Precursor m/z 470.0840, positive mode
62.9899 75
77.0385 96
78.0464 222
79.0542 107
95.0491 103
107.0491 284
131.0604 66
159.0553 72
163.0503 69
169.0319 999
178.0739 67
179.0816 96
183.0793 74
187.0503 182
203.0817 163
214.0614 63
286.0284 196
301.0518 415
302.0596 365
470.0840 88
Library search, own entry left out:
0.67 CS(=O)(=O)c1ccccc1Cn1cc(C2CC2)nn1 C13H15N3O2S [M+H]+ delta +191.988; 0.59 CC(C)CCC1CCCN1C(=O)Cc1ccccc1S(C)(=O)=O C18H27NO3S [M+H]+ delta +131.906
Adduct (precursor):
[M+H]+
Which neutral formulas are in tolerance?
C15H21Cl2N5O8 (0.0 ppm), C22H19N3O5S2 (+0.2 ppm), C30H15NO3S (-1.2 ppm), C15H16F4N5O6P (-1.5 ppm), C25H10F3N5O2 (-4.1 ppm); 190 CHNOPSFCl formulas within 5 ppm
Suggest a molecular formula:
C22H19N3O5S2
Interpreted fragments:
302.0596 C14H12N3O3S+; 286.0284 C13H8N3O3S+; 179.0816 C9H11N2O2+; 169.0319 C8H9O2S+; 107.0491 C7H7O+; 79.0542 C6H7+; 78.0464 C6H6+; 77.0385 C6H5+
Can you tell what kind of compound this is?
Benzimidazoles
Proposed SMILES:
c1c(OC)c(OC)cc2ncn(-c3cc(OCc4ccccc4S(C)(=O)=O)c(C#N)s3)c12
MS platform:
Orbitrap ID-X, MSn scans merged into one pseudo-MS2
Which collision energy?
NCE 20/40/45/60 merged
